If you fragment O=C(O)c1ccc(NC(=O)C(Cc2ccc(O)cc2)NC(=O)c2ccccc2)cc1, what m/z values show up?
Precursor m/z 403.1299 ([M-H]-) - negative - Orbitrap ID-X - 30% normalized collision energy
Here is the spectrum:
92.0502 18 C6H6N-
136.0401 100 C7H6NO2-
160.0401 41 C9H6NO2-
266.0814 19 C16H12NO3-
282.0764 7 C16H12NO4-
297.0871 8 C16H13N2O4-
403.1292 2 C23H19N2O5-
